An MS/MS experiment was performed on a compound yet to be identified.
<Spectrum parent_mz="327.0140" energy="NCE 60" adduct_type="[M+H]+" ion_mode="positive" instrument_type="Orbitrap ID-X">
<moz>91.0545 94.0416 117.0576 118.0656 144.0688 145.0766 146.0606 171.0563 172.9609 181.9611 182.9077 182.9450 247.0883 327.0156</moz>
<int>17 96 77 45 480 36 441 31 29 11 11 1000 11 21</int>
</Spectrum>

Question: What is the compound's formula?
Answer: C16H11BrN2O
Question: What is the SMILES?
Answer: c1ccc2c(NC(=O)c3ccccc3Br)cccc2n1
Question: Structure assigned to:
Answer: 2-bromo-N-quinolin-5-ylbenzamide
